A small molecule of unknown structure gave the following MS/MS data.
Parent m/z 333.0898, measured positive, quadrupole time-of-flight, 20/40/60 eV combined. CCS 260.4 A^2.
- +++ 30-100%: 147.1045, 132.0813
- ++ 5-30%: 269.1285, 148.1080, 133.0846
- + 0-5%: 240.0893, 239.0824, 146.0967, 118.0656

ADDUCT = [M+H]+
NEUTRAL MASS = 332.0831
PRECURSOR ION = C16H17N2O4S+
FORMULA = C16H16N2O4S
RDBE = 10
GROUPS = carboxylic acid, aniline nitrogen, sulfonamide, benzene ring, pyridine
SMILES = CCc1ccc2c(c1)CCN2S(=O)(=O)c1cc(C(=O)O)ccn1
